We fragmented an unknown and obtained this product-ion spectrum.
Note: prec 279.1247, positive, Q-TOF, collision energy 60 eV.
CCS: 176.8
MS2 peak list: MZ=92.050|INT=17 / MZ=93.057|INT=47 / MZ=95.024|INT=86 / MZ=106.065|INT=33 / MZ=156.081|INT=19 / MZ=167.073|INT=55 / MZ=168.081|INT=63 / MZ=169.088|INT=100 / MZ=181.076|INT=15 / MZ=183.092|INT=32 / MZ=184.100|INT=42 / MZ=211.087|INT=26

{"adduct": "[M+H]+", "formula": "C16H14N4O", "smiles": "O=C(Nc1ccc(Cc2ccncc2)cc1)c1cc[nH]n1", "name": "N-{4-[(pyridin-4-yl)methyl]phenyl}-1H-pyrazole-3-carboxamide"}
